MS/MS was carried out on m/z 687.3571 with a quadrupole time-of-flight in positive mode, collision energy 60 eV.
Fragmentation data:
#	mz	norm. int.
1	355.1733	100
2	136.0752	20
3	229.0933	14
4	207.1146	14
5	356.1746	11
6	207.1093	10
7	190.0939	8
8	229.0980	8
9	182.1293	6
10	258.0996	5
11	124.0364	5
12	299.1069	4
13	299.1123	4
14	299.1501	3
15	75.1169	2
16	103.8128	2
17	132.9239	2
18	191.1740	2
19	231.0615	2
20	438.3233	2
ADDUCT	[2M+Na]+
FORMULA	C17H24N4O3
FRAGMENTS	355.1733 C17H24N4NaO3+; 182.1293 C9H16N3O+; 136.0752 C8H10NO+
SMILES	COc1cccc(NC(=O)CN(C)Cc2nc(CC(C)C)no2)c1
